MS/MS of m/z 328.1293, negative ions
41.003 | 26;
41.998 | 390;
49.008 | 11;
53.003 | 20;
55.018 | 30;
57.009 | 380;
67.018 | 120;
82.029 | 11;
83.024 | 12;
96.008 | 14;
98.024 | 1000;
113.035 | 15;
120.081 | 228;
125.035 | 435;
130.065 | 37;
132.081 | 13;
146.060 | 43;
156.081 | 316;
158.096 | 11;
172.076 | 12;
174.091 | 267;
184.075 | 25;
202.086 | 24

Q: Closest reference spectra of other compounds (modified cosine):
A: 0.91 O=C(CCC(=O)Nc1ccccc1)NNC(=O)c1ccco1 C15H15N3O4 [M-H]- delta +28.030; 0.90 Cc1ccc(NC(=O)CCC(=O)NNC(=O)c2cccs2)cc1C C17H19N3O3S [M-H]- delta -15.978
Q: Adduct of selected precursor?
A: [M-H]-
Q: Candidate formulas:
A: C12H20ClN7O2 (-0.4 ppm), C14H23ClF3NO2 (-1.1 ppm), C17H19N3O4 (-3.0 ppm), C10H24N3O7P (+4.2 ppm); 21 CHNOPSFCl formulas within 5 ppm
Q: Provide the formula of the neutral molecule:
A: C17H19N3O4
Q: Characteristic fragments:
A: 41.998 = cyanate
Q: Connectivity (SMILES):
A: Cc1ccc(NC(=O)CCC(=O)NNC(=O)c2ccco2)c(C)c1
Q: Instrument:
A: Orbitrap ID-X
Q: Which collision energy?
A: 60% (normalized)
